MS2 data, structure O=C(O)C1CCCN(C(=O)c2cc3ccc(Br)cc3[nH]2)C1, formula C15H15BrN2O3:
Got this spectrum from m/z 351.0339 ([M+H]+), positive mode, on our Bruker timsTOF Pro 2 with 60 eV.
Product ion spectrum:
strong (>30%): 166.9493 193.9604 [C8H5BrN+]
medium (5-30%): 84.0807 [C5H10N+] 112.0758 [C6H10NO+] 130.0880 [C6H12NO2+] 221.9543 [C9H5BrNO+] 221.9623
weak (<5%): 101.0612 [C5H9O2+] 115.0407
Collision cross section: 172.4
